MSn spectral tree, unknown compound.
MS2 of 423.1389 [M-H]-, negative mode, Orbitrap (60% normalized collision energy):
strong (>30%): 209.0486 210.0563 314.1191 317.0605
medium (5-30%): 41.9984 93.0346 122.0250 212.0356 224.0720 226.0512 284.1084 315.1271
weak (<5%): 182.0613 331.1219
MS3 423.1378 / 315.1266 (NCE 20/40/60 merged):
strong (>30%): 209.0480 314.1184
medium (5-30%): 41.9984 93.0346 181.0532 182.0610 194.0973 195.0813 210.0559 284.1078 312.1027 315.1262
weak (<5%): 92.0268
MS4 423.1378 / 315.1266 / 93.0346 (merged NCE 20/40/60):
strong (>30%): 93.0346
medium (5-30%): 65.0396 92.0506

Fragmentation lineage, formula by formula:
C23H23N2O4S-, minus C2H6NO2S gives C21H17NO2-, minus C15H12NO gives C6H5O-
- What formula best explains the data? C23H24N2O4S
- Which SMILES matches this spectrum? CN(C)S(=O)(=O)c1ccc(NC(=O)c2ccc(OCCc3ccccc3)cc2)cc1
- What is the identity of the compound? N-{4-[(dimethylamino)sulfonyl]phenyl}-4-(2-phenylethoxy)benzamide
